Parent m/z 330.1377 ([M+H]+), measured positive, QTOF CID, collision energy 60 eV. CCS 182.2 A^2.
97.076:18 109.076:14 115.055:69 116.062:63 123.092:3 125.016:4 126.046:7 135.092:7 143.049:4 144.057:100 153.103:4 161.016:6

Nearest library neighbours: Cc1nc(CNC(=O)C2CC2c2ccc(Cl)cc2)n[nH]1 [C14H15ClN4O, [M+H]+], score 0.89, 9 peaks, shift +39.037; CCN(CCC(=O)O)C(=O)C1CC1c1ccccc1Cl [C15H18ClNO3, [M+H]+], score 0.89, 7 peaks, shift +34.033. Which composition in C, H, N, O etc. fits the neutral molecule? C18H20ClN3O. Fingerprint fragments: 125.016 = chlorobenzyl. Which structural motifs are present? amide; benzene ring; pyrazole; aryl chloride. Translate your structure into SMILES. Cc1cc(C)n(C2CN(C(=O)C3CC3c3ccc(Cl)cc3)C2)n1. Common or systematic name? rac-1-{1-[(1R,2R)-2-(4-chlorophenyl)cyclopropanecarbonyl]azetidin-3-yl}-3,5-dimethyl-1H-pyrazole.
